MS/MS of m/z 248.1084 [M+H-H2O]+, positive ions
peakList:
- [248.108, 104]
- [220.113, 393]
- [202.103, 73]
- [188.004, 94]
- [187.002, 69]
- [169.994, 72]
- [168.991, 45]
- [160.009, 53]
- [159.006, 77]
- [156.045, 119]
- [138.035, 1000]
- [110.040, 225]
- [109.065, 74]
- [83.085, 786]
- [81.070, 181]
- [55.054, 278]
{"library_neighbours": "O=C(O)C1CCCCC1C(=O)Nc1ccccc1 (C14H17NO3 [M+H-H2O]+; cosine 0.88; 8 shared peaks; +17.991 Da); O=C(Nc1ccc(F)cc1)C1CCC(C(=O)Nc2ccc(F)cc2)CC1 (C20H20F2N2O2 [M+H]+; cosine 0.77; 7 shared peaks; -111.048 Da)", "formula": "C14H16FNO3", "fragments": "220.113 C13H15FNO+, 202.103 C13H13FN+, 138.035 C7H5FNO+, 110.040 C6H5FN+, 109.065 C7H9O+, 83.085 C6H11+, 81.070 C6H9+, 55.054 C4H7+", "smiles": "c1(F)ccccc1NC(=O)C1CCCCC1C(=O)O", "instrument": "Orbitrap ID-X", "collision_energy": "NCE 30%"}
